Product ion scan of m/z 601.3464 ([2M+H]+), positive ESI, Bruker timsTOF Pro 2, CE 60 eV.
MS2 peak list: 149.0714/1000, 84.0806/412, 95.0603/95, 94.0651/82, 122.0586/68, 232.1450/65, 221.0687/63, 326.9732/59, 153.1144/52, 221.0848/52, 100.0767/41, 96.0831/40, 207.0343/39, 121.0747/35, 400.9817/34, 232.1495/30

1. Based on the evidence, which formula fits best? C15H20N6O
2. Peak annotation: 149.0714 C8H9N2O+; 95.0603 C5H7N2+; 84.0806 C5H10N+
3. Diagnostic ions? 84.0806 = tetrahydropyridinium (piperidine type)
4. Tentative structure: Cn1cc(C2CC2C(=O)N2CCCC(n3ccnn3)C2)cn1
